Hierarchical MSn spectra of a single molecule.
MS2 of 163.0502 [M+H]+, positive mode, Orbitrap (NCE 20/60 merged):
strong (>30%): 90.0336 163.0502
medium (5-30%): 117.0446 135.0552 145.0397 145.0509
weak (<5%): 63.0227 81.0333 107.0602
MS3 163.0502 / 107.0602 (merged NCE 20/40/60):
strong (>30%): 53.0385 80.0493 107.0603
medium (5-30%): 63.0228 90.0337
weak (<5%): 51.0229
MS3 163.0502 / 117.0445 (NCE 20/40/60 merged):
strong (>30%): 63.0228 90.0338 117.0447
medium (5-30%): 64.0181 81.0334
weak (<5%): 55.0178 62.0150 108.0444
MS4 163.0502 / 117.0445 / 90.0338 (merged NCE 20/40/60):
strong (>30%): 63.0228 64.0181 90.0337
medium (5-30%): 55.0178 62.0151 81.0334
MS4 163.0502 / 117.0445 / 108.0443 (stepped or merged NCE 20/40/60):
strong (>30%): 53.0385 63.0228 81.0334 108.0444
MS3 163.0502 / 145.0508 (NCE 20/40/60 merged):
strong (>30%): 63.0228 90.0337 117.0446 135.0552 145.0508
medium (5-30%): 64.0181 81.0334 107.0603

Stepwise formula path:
C8H7N2O2+, minus C2O2 gives C6H7N2+
C8H7N2O2+, minus CH2O2 gives C7H5N2+, minus CHN gives C6H4N+
- Deduce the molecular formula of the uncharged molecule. C8H6N2O2
- Propose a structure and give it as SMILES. O=C(O)c1cccc2[nH]cnc12
